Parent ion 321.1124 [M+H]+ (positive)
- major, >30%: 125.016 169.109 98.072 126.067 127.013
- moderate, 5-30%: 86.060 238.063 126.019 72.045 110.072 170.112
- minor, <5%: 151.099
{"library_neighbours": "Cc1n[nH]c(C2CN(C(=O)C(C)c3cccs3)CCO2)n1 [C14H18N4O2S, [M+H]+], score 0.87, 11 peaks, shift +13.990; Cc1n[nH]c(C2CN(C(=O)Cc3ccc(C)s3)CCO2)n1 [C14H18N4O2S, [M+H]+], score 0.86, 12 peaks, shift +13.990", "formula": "C15H17ClN4O2", "fragments": "169.109 C7H13N4O+, 126.067 C5H8N3O+, 125.016 C7H6Cl+, 98.072 C4H8N3+, 86.060 C4H8NO+", "groups": "amide, benzene ring, morpholine, aryl chloride", "smiles": "Cc1n[nH]c(C2CN(C(=O)Cc3ccccc3Cl)CCO2)n1", "instrument": "Bruker timsTOF Pro 2", "collision_energy": "40 eV", "ccs": "165.3"}
